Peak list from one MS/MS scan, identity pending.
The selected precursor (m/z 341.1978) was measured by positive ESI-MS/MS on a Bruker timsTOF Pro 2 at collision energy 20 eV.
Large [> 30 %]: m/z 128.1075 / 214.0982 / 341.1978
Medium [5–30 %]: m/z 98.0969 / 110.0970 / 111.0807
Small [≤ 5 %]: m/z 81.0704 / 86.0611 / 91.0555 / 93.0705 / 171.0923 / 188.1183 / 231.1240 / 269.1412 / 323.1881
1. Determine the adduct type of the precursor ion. [M+H]+
2. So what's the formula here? C19H24N4O2
3. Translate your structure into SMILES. O=C(NCCc1ccc(-n2cccn2)cc1)NC1CCOC1C1CC1
